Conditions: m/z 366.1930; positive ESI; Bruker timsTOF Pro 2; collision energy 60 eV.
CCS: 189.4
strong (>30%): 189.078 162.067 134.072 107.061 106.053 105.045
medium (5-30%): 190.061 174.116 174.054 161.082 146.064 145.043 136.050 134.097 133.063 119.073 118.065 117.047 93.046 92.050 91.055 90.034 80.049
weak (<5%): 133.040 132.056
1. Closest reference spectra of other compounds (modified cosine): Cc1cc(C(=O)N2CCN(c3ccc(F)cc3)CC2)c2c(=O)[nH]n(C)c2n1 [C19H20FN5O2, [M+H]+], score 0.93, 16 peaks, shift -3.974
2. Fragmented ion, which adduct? [M+H]+
3. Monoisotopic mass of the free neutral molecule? 365.1852
4. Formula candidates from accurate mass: C11H25FN9O2P (+1.2 ppm), C20H23N5O2 (+1.5 ppm), C18H33Cl2NO2 (-8.5 ppm), C14H27F4NO5 (+8.7 ppm); 42 CHNOPSFCl formulas within 10 ppm
5. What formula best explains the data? C20H23N5O2
6. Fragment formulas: 190.061 C9H8N3O2+, 189.078 C9H9N4O+, 162.067 C8H8N3O+, 134.097 C9H12N+, 134.072 C7H8N3+, 118.065 C8H8N+, 92.050 C6H6N+, 80.049 C5H6N+
7. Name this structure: 1,6-dimethyl-4-[4-(3-methylphenyl)piperazine-1-carbonyl]-1H,2H,3H-pyrazolo[3,4-b]pyridin-3-one
8. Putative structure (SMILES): Cc1cccc(N2CCN(C(=O)c3cc(C)nc4c3c(=O)[nH]n4C)CC2)c1
